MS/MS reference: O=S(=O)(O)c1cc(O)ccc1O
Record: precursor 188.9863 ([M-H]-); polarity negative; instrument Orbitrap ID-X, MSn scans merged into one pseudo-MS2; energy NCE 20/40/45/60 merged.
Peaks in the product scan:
TALL at m/z 79.9567 [O3S-], 188.9857 [C6H5O5S-].
MEDIUM at m/z 80.9646 [HO3S-], 108.0214 [C6H4O2-], 109.0292 [C6H5O2-].
SHORT at m/z 125.0240.
